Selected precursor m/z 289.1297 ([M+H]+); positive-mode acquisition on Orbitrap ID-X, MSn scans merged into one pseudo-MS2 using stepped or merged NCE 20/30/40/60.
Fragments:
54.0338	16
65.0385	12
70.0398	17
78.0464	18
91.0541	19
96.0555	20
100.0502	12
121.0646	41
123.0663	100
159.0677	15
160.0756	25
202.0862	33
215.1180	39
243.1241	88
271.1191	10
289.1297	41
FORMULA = C14H16N4O3
SMILES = COc1cccc(C(O)C(=O)N2CCn3cnnc3C2)c1
